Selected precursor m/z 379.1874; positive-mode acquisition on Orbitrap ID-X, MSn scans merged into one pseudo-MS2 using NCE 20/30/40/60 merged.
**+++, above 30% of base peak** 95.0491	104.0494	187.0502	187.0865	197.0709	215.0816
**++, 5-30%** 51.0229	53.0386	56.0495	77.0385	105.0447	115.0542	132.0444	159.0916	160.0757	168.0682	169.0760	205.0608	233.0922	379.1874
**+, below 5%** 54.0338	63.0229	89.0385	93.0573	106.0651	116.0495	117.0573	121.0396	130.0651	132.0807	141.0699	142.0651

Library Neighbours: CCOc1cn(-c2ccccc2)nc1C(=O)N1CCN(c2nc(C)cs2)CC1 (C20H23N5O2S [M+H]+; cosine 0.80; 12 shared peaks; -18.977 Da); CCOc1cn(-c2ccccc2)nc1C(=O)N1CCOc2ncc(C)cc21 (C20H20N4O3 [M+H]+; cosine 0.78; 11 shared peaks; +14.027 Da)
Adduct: [M+H]+
Candidate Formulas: C20H22N6O2 (-0.8 ppm), C11H24FN10O2P (-1.1 ppm), C10H28FN6O6P (+2.4 ppm), C16H30ClF3O4 (+4.4 ppm), C9H25ClF2N10O2 (-4.6 ppm); 43 CHNOPSFCl formulas within 5 ppm
Formula: C20H22N6O2
Fragments: 215.0816 C12H11N2O2+, 197.0709 C12H9N2O+, 187.0865 C11H11N2O+, 187.0502 C10H7N2O2+, 77.0385 C6H5+
Smiles: CCOc1cn(-c2ccccc2)nc1C(=O)N1CCN(c2ncccn2)CC1
